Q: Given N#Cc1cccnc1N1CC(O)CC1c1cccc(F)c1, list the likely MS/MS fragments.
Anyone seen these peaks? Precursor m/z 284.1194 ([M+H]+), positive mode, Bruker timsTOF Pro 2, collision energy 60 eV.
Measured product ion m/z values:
Ion m/z	I
76.018	18
80.050	17
103.030	63
105.045	13
107.061	32
125.038	8
127.055	45
130.053	18
132.056	15
133.064	10
134.072	9
144.056	10
145.045	14
146.054	100
156.057	11
162.072	10
Collision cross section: 163.4
